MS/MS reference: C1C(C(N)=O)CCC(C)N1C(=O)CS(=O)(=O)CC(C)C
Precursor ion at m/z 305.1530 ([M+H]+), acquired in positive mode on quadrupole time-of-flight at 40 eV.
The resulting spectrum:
126.0918 999 C7H12NO+
98.0966 648 C6H12N+
166.0869 402 C9H12NO2+
81.0704 272 C6H9+
108.0813 245 C7H10N+
125.1079 119 C7H13N2+
79.0547 101 C6H7+
141.1030 89 C7H13N2O+
109.0654 84 C7H9O+
96.0810 60 C6H10N+
Collision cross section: 167.6
